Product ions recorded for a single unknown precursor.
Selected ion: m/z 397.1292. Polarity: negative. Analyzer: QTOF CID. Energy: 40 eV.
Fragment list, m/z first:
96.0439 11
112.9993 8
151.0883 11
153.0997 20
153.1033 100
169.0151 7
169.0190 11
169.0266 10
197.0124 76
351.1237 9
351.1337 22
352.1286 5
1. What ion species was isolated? [M+HCOO]-
2. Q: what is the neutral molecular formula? C16H21ClN4O3
3. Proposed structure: COc1ncc(CNC(=O)N2CCCC3C(=O)N(C)CC32)cc1Cl
